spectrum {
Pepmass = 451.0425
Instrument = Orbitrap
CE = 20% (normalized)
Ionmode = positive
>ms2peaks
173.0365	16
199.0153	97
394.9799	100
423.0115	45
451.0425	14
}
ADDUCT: [M+H]+
FORMULA: C19H20BrN2O4P
PRECURSOR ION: C19H21BrN2O4P+
FRAGMENTS: 423.0115 C17H17BrN2O4P+; 394.9799 C15H13BrN2O4P+
NEUTRAL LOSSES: C2H4 (ethylene) to 423.0115
CLASS: Benzene and substituted derivatives / Anilides
SMILES: CCOP(=O)(Cc1ccc(C(=O)Nc2ccc(Br)cc2C#N)cc1)OCC
NAME: Ibrolipim
